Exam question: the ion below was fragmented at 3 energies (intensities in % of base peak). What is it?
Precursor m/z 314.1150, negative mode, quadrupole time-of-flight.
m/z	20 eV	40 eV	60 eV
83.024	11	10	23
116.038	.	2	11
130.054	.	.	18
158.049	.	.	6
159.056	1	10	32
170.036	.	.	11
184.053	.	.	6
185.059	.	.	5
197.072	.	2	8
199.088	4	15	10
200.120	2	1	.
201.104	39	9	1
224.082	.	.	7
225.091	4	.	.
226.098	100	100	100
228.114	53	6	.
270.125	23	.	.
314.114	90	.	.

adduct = [M-H]-
formula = C16H17N3O4
smiles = Cc1nc(-c2cccc(C(=O)N3CCCCC3C(=O)O)c2)no1
